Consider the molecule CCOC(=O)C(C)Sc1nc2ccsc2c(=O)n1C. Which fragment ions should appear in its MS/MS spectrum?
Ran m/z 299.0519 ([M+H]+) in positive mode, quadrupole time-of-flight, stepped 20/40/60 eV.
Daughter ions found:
strong (>30%): 152.0168 165.0122 253.0107 299.0526
medium (5-30%): 80.0499 95.9908 97.0112 110.0066 124.0221 126.0012 154.0127 167.9577 198.9999 225.0155 255.0068 271.0208
